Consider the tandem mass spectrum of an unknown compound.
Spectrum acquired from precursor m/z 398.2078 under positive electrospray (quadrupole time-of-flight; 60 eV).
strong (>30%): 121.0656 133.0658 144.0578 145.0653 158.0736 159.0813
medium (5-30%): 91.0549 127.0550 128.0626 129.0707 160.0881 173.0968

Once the [M+H]+ adduct is accounted for, M = 398.2078 - 1.0073 = 397.2005 Da.
Mass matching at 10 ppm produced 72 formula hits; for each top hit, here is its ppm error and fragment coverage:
C15H27N9O2S -0.8 ppm, 100%
C22H27N3O4 +0.9 ppm, 100%
C19H28FN3O5 -2.0 ppm, 100%
Coverage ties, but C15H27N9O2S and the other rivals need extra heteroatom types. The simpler C22H27N3O4 is right (+0.9 ppm; RDBE 11).
Taking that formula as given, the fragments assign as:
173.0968 C12H13O+, loss of C10H15N3O3
159.0813 C11H11O+, loss of C11H17N3O3
145.0653 C10H9O+, loss of C12H19N3O3
144.0578 C8H6N3+, loss of C14H22O4
133.0658 C9H9O+, loss of C13H19N3O3
129.0707 C10H9+, loss of C12H19N3O4
128.0626 C10H8+, loss of C12H20N3O4
121.0656 C8H9O+, loss of C14H19N3O3
91.0549 C7H7+, loss of C15H21N3O4
Annotation: COc1ccc(C2(C(=O)N3CCOC(c4nnc(C)o4)C3)CC3(CCC3)C2)cc1, C22H27N3O4
